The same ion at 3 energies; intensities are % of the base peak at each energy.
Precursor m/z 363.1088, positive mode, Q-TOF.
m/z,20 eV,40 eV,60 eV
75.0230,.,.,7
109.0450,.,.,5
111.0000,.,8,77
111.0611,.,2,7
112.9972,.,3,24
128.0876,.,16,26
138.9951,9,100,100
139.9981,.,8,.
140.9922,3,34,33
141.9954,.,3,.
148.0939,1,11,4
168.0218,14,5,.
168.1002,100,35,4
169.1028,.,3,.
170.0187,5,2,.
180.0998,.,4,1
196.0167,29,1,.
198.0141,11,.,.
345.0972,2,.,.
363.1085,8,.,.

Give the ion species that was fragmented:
[M+H]+
What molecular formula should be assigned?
C16H18ClF3N2O2
SMILES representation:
CC1(C)C(C(F)(F)F)CCN1C(=O)CNC(=O)c1cccc(Cl)c1
